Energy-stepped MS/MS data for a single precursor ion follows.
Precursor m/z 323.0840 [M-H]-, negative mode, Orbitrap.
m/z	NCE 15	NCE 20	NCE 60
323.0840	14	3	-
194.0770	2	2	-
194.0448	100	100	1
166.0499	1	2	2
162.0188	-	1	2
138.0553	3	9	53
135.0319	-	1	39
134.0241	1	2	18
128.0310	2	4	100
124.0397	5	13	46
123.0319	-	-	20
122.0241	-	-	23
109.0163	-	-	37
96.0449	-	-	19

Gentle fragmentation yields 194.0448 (C9H8NO4-) as the main ion, while stronger fragmentation makes 128.0310 (C6H4F2N-) the main ion.
So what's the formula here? C15H14F2N2O4. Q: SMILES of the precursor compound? COc1cn(CC(=O)Nc2ccc(F)cc2F)c(CO)cc1=O.
